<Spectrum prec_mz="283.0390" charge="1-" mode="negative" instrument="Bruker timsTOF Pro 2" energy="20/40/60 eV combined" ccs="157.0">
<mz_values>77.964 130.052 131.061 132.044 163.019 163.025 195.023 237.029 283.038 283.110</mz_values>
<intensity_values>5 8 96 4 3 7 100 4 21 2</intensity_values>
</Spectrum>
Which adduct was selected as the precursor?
[M-H]-
So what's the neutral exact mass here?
284.0467
Give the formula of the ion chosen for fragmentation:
C11H11N2O5S-
Give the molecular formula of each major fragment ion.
195.023 C8H7N2O2S-, 77.964 NO2S-
Identify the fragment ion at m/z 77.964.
NO2S-
To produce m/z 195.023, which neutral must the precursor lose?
C3H4O3
Top-ranked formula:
C11H12N2O5S
How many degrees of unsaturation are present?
7
Functional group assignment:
carboxylic acid; alcohol; nitrile; sulfonamide; benzene ring
Which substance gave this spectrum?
(2S)-3-(4-cyano-2-methylbenzenesulfonamido)-2-hydroxypropanoic acid
What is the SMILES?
N#Cc1ccc(S(=O)(=O)NCC(O)C(=O)O)c(C)c1
